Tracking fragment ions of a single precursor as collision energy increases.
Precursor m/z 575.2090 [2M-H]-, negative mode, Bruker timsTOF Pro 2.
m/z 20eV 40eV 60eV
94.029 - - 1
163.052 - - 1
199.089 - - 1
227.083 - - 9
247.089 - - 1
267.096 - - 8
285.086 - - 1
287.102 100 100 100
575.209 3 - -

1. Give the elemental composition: C13H15F3N2O2
2. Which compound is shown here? 5-[2,2-dimethyl-3-(trifluoromethyl)pyrrolidine-1-carbonyl]pyridin-3-ol
3. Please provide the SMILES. CC1(C)C(C(F)(F)F)CCN1C(=O)c1cncc(O)c1
